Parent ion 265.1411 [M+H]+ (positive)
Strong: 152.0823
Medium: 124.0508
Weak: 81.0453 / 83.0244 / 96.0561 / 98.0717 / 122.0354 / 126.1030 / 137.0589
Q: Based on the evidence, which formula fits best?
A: C11H16N6O2
Q: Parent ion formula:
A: C11H17N6O2+
Q: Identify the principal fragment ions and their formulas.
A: 152.0823 C7H10N3O+; 124.0508 C5H6N3O+; 122.0354 C5H4N3O+; 96.0561 C4H6N3+
Q: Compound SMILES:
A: CCc1cc(NC(=O)NCc2nc(C)no2)n(C)n1
Q: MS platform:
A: Bruker timsTOF Pro 2
Q: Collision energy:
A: 20/40/60 eV combined
Q: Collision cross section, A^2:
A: 164.4
